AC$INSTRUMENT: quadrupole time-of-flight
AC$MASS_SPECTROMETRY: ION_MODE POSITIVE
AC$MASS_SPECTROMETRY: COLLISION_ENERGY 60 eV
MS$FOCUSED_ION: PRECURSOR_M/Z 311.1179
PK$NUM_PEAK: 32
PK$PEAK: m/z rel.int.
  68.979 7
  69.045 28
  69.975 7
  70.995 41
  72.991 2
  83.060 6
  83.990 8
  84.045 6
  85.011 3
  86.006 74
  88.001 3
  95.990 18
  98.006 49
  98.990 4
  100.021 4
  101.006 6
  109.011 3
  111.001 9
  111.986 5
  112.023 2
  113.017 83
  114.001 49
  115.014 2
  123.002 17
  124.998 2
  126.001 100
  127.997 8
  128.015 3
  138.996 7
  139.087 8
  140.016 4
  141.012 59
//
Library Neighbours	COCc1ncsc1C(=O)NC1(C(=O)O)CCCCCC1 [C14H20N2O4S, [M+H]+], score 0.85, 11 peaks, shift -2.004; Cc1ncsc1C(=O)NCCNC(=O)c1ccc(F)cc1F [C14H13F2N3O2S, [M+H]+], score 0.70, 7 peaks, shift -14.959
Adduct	[M+H]+
Candidate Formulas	C13H18N4O3S (+2.1 ppm), C15H16F2N2O3 (-7.3 ppm), C8H16F2N8OS (-9.5 ppm); 45 CHNOPSFCl formulas within 10 ppm
Formula	C13H18N4O3S
Precursor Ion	C13H19N4O3S+
Fragments	141.012 C5H5N2OS+, 126.001 C5H4NOS+, 114.001 C4H4NOS+, 113.017 C4H5N2S+, 98.006 C4H4NS+, 95.990 C4H2NS+, 86.006 C3H4NS+, 69.045 C3H5N2+
Smiles	CCc1nc(C(C)(C)NC(=O)c2scnc2COC)no1
Name	N-[2-(5-ethyl-1,2,4-oxadiazol-3-yl)propan-2-yl]-4-(methoxymethyl)-1,3-thiazole-5-carboxamide
